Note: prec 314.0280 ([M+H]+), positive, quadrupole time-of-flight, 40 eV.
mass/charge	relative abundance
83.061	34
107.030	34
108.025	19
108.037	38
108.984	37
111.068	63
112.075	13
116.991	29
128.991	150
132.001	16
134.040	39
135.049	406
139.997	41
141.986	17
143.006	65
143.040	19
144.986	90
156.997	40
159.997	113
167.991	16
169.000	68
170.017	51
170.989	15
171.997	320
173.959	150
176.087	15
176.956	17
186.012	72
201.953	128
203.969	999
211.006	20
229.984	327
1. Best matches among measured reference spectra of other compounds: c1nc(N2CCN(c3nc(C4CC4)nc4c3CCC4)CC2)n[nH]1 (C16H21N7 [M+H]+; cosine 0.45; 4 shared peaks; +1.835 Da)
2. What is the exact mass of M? 313.0200
3. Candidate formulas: C7H12Cl2F3N3O3 (-0.2 ppm), C11H9ClFN5OS (+2.2 ppm), C12H4FN7OS (+8.0 ppm); 73 CHNOPSFCl formulas within 10 ppm
4. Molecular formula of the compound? C11H9ClFN5OS
5. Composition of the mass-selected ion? C11H10ClFN5OS+
6. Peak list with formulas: 229.984 C9H6ClFNOS+; 203.969 C7H4ClFNOS+; 173.959 C6H2ClFNS+
7. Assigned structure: CC(Sc1nc2cc(F)cc(Cl)c2o1)c1nnnn1C
